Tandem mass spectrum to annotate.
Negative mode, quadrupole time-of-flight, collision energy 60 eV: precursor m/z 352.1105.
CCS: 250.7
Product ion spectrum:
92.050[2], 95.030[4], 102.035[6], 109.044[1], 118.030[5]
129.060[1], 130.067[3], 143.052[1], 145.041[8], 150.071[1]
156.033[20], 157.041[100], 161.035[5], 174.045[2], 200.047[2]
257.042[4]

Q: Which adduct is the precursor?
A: [M-H]-
Q: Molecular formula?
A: C19H16FN3O3
Q: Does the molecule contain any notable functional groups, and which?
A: amide, benzene ring, pyrimidine, aryl fluoride
Q: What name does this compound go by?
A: 3-[2-(8-fluoro-1,2,3,4-tetrahydroisoquinolin-2-yl)-2-oxoethyl]-1,2,3,4-tetrahydroquinazoline-2,4-dione
Q: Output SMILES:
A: O=C(Cn1c(=O)[nH]c2ccccc2c1=O)N1CCc2cccc(F)c2C1
